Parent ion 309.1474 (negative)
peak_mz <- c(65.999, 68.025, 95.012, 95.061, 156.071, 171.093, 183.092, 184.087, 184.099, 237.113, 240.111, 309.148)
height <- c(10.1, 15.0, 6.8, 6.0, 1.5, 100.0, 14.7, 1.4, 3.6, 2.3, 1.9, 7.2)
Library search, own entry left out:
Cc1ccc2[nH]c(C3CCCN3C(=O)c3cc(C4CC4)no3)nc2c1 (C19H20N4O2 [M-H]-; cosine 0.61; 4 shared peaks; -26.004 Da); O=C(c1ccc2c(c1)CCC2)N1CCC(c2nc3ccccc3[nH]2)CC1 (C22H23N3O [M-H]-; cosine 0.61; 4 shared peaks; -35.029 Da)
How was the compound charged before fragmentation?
[M-H]-
Exact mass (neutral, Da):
310.1542
Formula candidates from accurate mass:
C14H27ClO5 (-0.1 ppm), C18H21F3O (+0.7 ppm), C16H18N6O (+1.5 ppm); 31 CHNOPSFCl formulas within 10 ppm
Molecular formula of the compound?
C16H18N6O
Neutral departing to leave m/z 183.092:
C4H6N4O
What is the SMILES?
c1cc(-n2nc(C)cc2C)ccc1C(C)NC(=O)c1c[nH]nn1
Which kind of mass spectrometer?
Bruker timsTOF Pro 2
Collision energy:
40 eV
Collision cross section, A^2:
191.0
